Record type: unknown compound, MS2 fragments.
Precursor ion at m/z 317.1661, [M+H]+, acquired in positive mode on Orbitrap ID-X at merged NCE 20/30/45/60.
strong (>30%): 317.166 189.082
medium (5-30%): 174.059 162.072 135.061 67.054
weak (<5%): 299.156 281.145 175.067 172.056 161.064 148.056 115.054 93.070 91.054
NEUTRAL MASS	316.1587
NEUTRAL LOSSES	H2O (water) to 299.156
FORMULA	C18H21FN2O2
CLASS	Organoheterocyclic compounds > Isoindoles and derivatives > Isoindoles
SMILES	OC1CCC(C(O)CC2c3c(F)cccc3-c3cncn32)CC1
